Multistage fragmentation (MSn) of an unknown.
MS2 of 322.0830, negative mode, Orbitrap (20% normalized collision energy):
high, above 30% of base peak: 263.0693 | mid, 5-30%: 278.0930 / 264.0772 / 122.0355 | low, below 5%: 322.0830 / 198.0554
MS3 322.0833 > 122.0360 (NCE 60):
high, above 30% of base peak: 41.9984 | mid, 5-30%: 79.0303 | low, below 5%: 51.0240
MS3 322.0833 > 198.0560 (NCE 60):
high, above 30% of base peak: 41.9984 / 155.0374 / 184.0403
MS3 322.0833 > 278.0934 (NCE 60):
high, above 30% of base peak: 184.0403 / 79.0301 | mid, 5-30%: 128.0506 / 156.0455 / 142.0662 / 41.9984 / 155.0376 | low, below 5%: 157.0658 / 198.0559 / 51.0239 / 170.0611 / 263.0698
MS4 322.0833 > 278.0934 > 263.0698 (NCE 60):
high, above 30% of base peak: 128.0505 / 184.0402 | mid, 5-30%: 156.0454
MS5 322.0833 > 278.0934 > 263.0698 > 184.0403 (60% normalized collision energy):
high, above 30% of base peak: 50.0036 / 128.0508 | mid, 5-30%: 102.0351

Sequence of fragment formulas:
C17H12N3O4- -(C12H8O3)-> C5H4N3O-
C17H12N3O4- -(C5H4N2O2)-> C12H8NO2-
C17H12N3O4- -(CO2)-> C16H12N3O2- -(CH3)-> C15H9N3O2- -(C4H3N2)-> C11H6NO2-
Question: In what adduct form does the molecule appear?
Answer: [M-H]-
Question: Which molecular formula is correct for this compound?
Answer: C17H13N3O4
Question: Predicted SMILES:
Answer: O=C(O)COc1ccc(NC(=O)c2ccnnc2)c2ccccc12
